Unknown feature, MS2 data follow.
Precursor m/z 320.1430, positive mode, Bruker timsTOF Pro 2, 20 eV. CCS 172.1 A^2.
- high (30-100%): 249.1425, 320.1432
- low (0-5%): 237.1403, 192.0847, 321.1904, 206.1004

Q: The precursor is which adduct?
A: [M+H-NH3]+
Q: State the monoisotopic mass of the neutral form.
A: 336.1620
Q: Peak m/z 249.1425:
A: C14H21N2S+
Q: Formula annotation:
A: C16H24N4O2S
Q: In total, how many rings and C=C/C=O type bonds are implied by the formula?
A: 7
Q: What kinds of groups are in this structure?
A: amide; imide; tertiary amine; urea; piperidine; thiazole
Q: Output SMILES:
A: CC(C(=O)NC(N)=O)N1CCC(c2nc3c(s2)CCCC3)CC1
